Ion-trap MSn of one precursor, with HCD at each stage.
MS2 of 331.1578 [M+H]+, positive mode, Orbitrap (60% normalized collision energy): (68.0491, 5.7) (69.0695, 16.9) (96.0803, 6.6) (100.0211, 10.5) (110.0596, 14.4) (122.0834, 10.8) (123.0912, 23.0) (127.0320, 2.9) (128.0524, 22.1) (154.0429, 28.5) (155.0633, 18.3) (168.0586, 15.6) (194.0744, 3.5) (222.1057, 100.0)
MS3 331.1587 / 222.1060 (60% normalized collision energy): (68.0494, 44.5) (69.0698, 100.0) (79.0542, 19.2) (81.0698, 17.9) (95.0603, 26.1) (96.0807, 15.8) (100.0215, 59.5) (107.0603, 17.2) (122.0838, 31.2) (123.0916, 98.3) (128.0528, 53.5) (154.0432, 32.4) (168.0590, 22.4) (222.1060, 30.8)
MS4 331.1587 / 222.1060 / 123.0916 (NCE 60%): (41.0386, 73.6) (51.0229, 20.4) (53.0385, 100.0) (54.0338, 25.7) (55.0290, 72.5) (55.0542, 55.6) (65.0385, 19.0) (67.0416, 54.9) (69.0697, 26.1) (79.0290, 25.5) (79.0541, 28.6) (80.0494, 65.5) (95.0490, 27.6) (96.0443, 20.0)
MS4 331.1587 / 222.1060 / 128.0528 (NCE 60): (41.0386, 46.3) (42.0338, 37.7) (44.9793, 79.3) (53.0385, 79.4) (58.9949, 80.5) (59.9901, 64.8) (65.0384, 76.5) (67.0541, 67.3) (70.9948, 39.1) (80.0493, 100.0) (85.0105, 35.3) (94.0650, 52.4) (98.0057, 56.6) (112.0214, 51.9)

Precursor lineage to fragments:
C17H23N4OS+, minus C6H7NO gives C11H16N3S+
{"formula": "C17H22N4OS", "smiles": "Cc1cnccc1OCC1CCN(c2nc(C3CC3)ns2)CC1"}
